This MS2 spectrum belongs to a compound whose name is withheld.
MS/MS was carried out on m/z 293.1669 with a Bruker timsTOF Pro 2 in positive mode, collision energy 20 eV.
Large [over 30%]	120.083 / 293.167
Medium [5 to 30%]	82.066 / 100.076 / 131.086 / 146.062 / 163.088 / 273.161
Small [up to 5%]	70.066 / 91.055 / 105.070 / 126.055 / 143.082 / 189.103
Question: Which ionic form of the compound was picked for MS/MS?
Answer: [M+H]+
Question: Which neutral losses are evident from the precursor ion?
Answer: FH (hydrogen fluoride) to 273.161
Question: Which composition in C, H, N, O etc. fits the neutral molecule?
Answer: C16H21FN2O2
Question: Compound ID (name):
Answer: 3-fluoro-3-(hydroxymethyl)-N-[(1r,3r)-3-phenylcyclobutyl]pyrrolidine-1-carboxamide
Question: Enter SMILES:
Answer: O=C(NC1CC(c2ccccc2)C1)N1CCC(F)(CO)C1
